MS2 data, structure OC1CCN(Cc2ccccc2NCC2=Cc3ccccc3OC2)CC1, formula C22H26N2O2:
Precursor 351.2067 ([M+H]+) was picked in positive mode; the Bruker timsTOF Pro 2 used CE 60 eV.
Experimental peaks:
```
- 234.092 : 15% C16H12NO+
- 157.089 : 20% C11H11N+
- 145.065 : 100% C10H9O+
- 144.081 : 53% C10H10N+
- 143.074 : 22% C10H9N+
- 142.066 : 12% C10H8N+
- 127.055 : 20% C10H7+
- 118.067 : 29% C8H8N+
- 117.070 : 62% C9H9+
- 117.058 : 10% C8H7N+
- 115.055 : 84% C9H7+
- 91.055 : 71% C7H7+
```
Ion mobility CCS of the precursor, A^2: 181.0
